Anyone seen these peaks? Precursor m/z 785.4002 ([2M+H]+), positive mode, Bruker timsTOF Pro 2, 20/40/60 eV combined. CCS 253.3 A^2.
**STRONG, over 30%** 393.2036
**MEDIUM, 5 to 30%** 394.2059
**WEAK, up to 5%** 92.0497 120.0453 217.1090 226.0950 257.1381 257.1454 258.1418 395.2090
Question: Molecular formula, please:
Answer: C21H24N6O2
Question: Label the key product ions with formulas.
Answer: 393.2036 C21H25N6O2+; 120.0453 C7H6NO+
Question: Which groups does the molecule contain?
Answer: amide, pyridine, piperidine, pyrimidine
Question: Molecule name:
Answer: 3-methyl-N-[1-(1-{3-methyl-[1,2]oxazolo[5,4-d]pyrimidin-4-yl}piperidin-4-yl)cyclopropyl]pyridine-2-carboxamide
Question: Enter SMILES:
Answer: Cc1cccnc1C(=O)NC1(C2CCN(c3ncnc4onc(C)c34)CC2)CC1
